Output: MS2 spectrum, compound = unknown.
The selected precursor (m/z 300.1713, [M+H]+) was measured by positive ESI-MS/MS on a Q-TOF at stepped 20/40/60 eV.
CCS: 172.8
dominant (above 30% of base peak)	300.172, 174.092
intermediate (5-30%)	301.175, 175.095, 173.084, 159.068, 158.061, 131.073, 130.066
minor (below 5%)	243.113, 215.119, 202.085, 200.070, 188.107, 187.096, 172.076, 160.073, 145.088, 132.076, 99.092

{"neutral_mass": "299.1634", "formula": "C17H21N3O2", "rdbe": "9", "smiles": "COc1ccc2nc(C)cc(C(=O)N3CCNCC3C)c2c1"}
